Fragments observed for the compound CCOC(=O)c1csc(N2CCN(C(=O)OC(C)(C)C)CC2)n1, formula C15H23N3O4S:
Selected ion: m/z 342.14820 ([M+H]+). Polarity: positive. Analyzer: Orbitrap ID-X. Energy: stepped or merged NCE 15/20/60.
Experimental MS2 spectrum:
Ion m/z:
286.08548; 214.06446; 258.05418; 242.09564; 56.04932; 85.07577; 342.14746; 57.06972; 196.05393; 135.07887; 134.07106; 168.05890; 212.04893
I(rel):
1.00; 0.43; 0.24; 0.14; 0.13; 0.08; 0.04; 0.03; 0.03; 0.03; 0.03; 0.02; 0.02
ann:
C11H16N3O4S+; C8H12N3O2S+; C9H12N3O4S+; C10H16N3O2S+; C3H6N+; C4H9N2+; C15H24N3O4S+; C4H9+; C8H10N3OS+; -; -; C7H10N3S+; C8H10N3O2S+
